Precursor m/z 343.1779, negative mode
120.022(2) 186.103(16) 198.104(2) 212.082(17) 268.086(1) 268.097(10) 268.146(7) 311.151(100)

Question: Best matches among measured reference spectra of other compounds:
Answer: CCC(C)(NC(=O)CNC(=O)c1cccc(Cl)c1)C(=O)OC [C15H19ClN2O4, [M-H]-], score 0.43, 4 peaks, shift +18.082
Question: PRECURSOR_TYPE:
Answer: [M-H]-
Question: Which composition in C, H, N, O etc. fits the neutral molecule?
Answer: C18H24N4O3
Question: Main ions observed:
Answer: 311.151 C17H19N4O2-; 268.146 C16H18N3O-; 212.082 C12H10N3O-; 186.103 C11H12N3-
Question: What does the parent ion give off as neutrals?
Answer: CH4O (methanol) to 311.151
Question: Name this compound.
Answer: methyl N-(1-{[3-(3,5-dimethylphenyl)-1H-pyrazol-5-yl]carbamoyl}-2-methylpropyl)carbamate
Question: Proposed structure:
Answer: COC(=O)NC(C(=O)Nc1cc(-c2cc(C)cc(C)c2)n[nH]1)C(C)C
Question: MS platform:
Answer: Bruker timsTOF Pro 2
Question: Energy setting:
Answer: stepped 20/40/60 eV
Question: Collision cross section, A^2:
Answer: 206.3
